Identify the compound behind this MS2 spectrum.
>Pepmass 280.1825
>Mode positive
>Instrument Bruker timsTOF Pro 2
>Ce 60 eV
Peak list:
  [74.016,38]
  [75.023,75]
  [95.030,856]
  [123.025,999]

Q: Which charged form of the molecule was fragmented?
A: [M+H]+
Q: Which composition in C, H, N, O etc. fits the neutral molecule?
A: C15H22FN3O
Q: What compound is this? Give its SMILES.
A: CN1CCN(CCCNC(=O)c2cccc(F)c2)CC1
Q: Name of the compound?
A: 3-fluoro-N-[3-(4-methylpiperazin-1-yl)propyl]benzamide
